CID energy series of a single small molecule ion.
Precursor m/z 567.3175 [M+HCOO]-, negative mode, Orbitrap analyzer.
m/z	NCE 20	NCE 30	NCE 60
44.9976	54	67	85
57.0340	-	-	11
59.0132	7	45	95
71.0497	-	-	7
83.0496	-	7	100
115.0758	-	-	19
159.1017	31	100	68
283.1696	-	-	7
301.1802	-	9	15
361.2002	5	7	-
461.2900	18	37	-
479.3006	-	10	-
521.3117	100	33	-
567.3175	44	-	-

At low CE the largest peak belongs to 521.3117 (C29H45O8-); by high CE, 83.0496 (C5H7O-) is largest.
1. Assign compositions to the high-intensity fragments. 521.3117 C29H45O8-; 479.3006 C27H43O7-; 461.2900 C27H41O6-; 301.1802 C19H25O3-; 159.1017 C8H15O3-; 115.0758 C6H11O2-; 83.0496 C5H7O-; 59.0132 C2H3O2-
2. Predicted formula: C29H46O8
3. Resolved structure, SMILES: CC(=O)OC1CC2C(=O)C=C3C(CCC4(C)C(C(C)(O)C(O)CCC(C)(C)O)CCC34O)C2(C)CC1O
4. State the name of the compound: 3-O-Acetyl-20-hydroxyecdysone
5. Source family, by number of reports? Asteraceae
